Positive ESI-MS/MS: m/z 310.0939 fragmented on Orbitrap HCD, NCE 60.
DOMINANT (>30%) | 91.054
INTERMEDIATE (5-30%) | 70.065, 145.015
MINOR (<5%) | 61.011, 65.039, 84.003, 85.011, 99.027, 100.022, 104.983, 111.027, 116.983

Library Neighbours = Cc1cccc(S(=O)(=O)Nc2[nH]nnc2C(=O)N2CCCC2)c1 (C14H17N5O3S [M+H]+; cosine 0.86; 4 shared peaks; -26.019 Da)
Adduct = [M+H-H2O]+
Candidate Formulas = C13H15F2N5OS (+2.0 ppm), C15H21NO3S2 (+2.8 ppm), C11H20F2N3O2PS (-3.1 ppm), C12H17ClF3N3O2 (+3.2 ppm); 29 CHNOPSFCl formulas within 5 ppm
Formula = C15H21NO3S2
Fragments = 145.015 C6H9S2+, 116.983 C4H5S2+, 99.027 C5H7S+, 91.054 C7H7+, 85.011 C4H5S+, 70.065 C4H8N+
Smiles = O=C(COCc1ccccc1)NCC1(O)CSCCSC1
